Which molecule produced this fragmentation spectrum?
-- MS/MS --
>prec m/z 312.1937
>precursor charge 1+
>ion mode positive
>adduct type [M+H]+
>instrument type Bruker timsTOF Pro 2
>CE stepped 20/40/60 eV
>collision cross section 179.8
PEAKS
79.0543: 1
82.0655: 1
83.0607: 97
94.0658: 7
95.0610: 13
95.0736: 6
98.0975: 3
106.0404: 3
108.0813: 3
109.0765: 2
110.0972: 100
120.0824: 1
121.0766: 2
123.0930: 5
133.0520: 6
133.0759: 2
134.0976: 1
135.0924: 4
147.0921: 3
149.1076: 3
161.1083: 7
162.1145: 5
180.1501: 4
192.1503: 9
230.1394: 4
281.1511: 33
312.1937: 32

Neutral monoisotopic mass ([M+H]+): 312.1937 - 1.0073 = 311.1864 Da
Q: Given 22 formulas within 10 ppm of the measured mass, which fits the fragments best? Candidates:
C13H22FN7O -1.8 ppm, 99%
C16H21N7 +1.9 ppm, 100%
C15H26ClN5 -4.0 ppm, 97%
C15H25N3O4 +6.2 ppm, 100%
C13H25N7S -9.0 ppm, 89%
Coverage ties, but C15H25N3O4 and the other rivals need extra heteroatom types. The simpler C16H21N7 is right (+1.9 ppm; RDBE 10).
Breaking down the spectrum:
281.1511 C15H17N6+, loss of methylamine (CH5N)
192.1503 C11H18N3+, loss of C5H4N4
161.1083 C10H13N2+, loss of C6H9N5
133.0520 C6H5N4+, loss of C10H17N3
110.0972 C7H12N+, loss of C9H10N6
95.0736 C6H9N+, loss of C10H13N6
95.0610 C5H7N2+, loss of C11H15N5
94.0658 C6H8N+, loss of C10H14N6
83.0607 C4H7N2+, loss of C12H15N5
Product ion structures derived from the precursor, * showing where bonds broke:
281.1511 *CCCC(CNc1cnc(C#N)cn1)C(*)c1cncn1C
192.1503 *CC1CCCN(C)C1c1cncn1C
133.0520 *CNc1cnc(C#N)cn1
110.0972 *CC1CCCN(C)C1*
The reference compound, CN1CCCC(CNc2cnc(C#N)cn2)C1c1cncn1C, has the formula C16H21N7.
